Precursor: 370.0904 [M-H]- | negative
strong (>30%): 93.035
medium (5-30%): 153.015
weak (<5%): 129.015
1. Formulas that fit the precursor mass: C11H17F3N5O4P (+1.8 ppm), C20H15F2NO4 (+2.1 ppm), C10H22ClF3N3O4P (-3.2 ppm), C12H23Cl2N5O2S (+7.3 ppm), C10H19ClFN7O3S (+9.2 ppm); 120 CHNOPSFCl formulas within 10 ppm
2. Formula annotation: C20H15F2NO4
3. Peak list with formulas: 129.015 C6H3F2O-; 93.035 C6H5O-
4. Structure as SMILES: O=C(NC1COc2cc(F)cc(F)c21)c1occc1COc1ccccc1
5. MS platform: Bruker timsTOF Pro 2
6. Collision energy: 60 eV
7. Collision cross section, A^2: 183.6
